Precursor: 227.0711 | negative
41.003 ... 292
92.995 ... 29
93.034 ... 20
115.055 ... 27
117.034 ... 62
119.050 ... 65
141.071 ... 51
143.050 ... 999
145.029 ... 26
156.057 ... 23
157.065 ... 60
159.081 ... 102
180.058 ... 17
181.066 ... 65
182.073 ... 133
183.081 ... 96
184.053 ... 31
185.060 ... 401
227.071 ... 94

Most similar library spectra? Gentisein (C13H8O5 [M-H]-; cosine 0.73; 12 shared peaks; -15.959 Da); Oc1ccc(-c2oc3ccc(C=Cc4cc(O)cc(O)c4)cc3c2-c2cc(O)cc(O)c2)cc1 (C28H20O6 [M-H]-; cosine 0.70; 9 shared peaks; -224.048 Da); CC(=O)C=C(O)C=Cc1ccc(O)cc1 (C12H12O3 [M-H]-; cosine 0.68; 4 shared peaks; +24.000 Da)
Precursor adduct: [M-H]-
Give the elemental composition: C14H12O3
Formula, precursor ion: C14H11O3-
Fragmentation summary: 183.081 C13H11O-; 182.073 C13H10O-; 181.066 C13H9O-
Detected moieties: phenol; benzene ring
Which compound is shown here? resveratrol
Top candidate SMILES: Oc1ccc(C=Cc2cc(O)cc(O)c2)cc1
Reported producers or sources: Vitis vinifera, Gnetum gnemon and others
MS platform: Orbitrap ID-X
CE: 45% (normalized)
